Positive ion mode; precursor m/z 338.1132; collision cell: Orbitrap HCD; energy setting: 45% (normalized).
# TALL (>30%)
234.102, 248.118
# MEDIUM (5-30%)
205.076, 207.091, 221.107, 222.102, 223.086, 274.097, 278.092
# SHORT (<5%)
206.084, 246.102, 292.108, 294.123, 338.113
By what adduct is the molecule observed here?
[M+H]+
Elemental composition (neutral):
C18H15N3O4
Structure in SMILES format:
O=C(O)CC(Nc1nc(-c2ccccc2)nc2ccccc12)C(=O)O
